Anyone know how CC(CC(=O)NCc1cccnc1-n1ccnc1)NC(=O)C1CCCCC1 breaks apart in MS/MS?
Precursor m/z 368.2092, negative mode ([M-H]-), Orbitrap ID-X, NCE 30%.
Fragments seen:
41.998 7 CNO-
67.030 100 C3H3N2-
126.092 13 C7H12NO-
144.056 4 C8H6N3-
172.087 46 C10H10N3-
241.109 7 C13H13N4O-
258.136 5 C13H16N5O-
368.209 17 C20H26N5O2-
